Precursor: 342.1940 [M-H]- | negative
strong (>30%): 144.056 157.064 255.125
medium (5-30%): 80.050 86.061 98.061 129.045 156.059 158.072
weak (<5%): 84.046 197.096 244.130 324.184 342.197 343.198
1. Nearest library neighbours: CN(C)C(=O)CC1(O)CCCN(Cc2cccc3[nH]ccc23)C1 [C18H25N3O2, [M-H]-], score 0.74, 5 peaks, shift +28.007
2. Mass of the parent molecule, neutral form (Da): 343.2008
3. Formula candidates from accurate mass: C18H25N5O2 (+1.3 ppm), C13H25F4N5O (+5.1 ppm), C10H30ClN9S (-6.0 ppm), C14H31ClFN3O3 (-7.3 ppm); 29 CHNOPSFCl formulas within 10 ppm
4. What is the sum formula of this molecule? C18H25N5O2
5. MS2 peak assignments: 255.125 C14H15N4O-, 158.072 C9H8N3-, 144.056 C8H6N3-
6. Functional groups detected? amide, alcohol, tertiary amine, pyridine, piperidine, pyrazole
7. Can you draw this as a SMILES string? CN(C)C(=O)CC1(O)CCCN(Cc2c[nH]nc2-c2cccnc2)C1
8. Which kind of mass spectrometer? Bruker timsTOF Pro 2
9. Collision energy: 40 eV
10. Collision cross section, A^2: 178.5
